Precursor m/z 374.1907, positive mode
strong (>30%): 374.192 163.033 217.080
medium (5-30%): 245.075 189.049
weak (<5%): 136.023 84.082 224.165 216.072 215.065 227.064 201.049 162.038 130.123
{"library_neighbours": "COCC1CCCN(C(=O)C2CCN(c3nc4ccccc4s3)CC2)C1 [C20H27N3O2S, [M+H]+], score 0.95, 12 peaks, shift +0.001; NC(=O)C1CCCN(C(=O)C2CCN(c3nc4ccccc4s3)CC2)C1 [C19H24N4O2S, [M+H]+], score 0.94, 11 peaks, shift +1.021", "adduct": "[M+H]+", "formula": "C20H27N3O2S", "fragments": "245.075 C13H13N2OS+; 217.080 C12H13N2S+; 189.049 C10H9N2S+; 163.033 C8H7N2S+; 136.023 C7H6NS+", "smiles": "CCOC1CCN(C(=O)C2CCN(c3nc4ccccc4s3)CC2)CC1", "instrument": "Bruker timsTOF Pro 2", "collision_energy": "stepped 20/40/60 eV", "ccs": "194.2"}
